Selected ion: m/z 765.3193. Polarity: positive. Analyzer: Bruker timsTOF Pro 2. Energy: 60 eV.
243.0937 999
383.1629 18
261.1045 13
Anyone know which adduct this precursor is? [2M+H]+. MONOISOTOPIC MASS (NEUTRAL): 382.1554. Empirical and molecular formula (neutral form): C19H19FN6O2. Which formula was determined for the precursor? C38H39F2N12O4+.
